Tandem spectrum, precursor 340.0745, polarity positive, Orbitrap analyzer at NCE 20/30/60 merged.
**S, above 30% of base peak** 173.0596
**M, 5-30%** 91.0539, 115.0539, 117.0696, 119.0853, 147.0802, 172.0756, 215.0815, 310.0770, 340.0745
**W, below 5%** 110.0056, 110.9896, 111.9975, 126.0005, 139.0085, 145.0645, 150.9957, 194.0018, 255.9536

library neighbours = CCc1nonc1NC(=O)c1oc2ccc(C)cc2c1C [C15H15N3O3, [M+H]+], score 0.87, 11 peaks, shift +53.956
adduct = [M+H]+
candidate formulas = C15H15F2N3S2 (-1.0 ppm), C17H13N3O3S (-1.6 ppm), C12H16F2NO6P (-3.3 ppm), C11H15ClF5NO3 (+3.4 ppm), C11H18ClN3O5S (+4.9 ppm); 47 CHNOPSFCl formulas within 5 ppm
formula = C17H13N3O3S
rdbe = 13
smiles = n1onc(NC(=O)c2oc3cc(C)ccc3c2C)c1-c1cccs1
name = 3,6-dimethyl-N-[4-(2-thienyl)-1,2,5-oxadiazol-3-yl]-1-benzofuran-2-carboxamide
